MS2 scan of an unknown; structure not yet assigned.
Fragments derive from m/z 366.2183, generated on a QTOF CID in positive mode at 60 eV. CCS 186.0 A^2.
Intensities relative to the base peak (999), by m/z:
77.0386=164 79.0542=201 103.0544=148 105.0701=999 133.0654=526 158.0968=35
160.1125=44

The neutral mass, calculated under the [M+H]+ assumption, is 366.2183 - 1.0073 = 365.2110 Da.
Note: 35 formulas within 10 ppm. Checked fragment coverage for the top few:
C19H28FN3O3 -1.2 ppm, 100%
C22H27N3O2 +1.9 ppm, 100%
C17H28ClN7 +4.2 ppm, 100%
Product-ion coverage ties C22H27N3O2 with C17H28ClN7; formula assigned as C22H27N3O2 (+1.9 ppm, RDBE 11).
Subformula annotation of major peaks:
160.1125 C11H14N+, loss of C11H14N2O2
158.0968 C11H12N+, loss of C11H16N2O2
133.0654 C9H9O+, loss of C13H19N3O
105.0701 C8H9+, loss of C14H19N3O2
103.0544 C8H7+, loss of C14H21N3O2
79.0542 C6H7+, loss of C16H21N3O2
77.0386 C6H5+, loss of C16H23N3O2; phenyl
Matched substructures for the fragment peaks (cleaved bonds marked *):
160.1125 *CC1CCN(c2ccccc2)C1
158.0968 *CC1CCN(c2ccccc2)C1
133.0654 *C(=O)c1cc(C)cc(C)c1
105.0701 *c1cc(C)cc(C)c1
Structure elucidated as Cc1cc(C)cc(C(=O)NCC(=O)NCC2CCN(c3ccccc3)C2)c1; its formula is C22H27N3O2.
